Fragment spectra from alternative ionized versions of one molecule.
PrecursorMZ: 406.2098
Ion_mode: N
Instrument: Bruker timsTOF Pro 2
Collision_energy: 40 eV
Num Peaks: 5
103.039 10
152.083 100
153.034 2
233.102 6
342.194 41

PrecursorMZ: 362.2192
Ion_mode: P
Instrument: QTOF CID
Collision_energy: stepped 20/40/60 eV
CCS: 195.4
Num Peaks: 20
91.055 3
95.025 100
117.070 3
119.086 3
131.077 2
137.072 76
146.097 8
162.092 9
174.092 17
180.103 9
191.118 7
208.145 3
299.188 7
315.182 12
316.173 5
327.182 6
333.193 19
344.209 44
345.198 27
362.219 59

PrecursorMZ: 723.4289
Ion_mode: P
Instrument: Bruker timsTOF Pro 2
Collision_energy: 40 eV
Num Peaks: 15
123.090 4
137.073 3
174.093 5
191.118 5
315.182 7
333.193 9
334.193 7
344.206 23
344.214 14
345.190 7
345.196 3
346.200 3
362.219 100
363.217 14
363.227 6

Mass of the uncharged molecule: 361.2116 from 406.2098 as [M+HCOO]-; 361.2119 from 362.2192 as [M+H]+; 361.2108 from 723.4289 as [2M+H]+.
- Suggest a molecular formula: C18H27N5O3
- Main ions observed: from the [M+HCOO]- precursor, 342.194 C18H24N5O2-; 152.083 C7H10N3O-
- Annotation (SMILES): CC(C)n1cc(C(=O)NCC23CC(C(N)=O)(C2)C2(CCNCC2)O3)cn1
